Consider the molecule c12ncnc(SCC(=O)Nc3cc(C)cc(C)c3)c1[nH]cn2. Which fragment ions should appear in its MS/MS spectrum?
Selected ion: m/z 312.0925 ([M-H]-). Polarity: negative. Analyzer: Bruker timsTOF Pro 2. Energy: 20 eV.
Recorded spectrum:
|m/z|intensidad %|
|---:|---:|
|312.094|100|
|238.110|98|
|191.004|84|
|165.024|7|
|151.009|7|
|117.021|3|
|163.009|3|
